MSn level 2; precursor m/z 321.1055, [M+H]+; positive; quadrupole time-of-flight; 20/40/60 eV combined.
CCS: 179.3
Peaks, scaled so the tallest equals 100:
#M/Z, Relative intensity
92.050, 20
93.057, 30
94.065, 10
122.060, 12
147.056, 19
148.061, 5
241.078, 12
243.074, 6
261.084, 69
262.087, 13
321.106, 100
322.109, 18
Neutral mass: 320.0972. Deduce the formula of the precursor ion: C16H15F2N2O3+. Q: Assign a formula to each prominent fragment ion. 261.084 C14H11F2N2O+, 243.074 C14H9F2N2+, 122.060 C7H8NO+, 94.065 C6H8N+, 93.057 C6H7N+, 92.050 C6H6N+. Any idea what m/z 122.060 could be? C7H8NO+. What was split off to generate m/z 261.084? C2H4O2. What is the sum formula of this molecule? C16H14F2N2O3. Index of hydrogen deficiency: 10. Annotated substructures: ester; amide; methoxy; benzene ring; pyridine; aryl fluoride. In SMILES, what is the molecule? c1(F)ccc(F)cc1C(NC(=O)c1ccc(C)nc1)C(=O)OC.
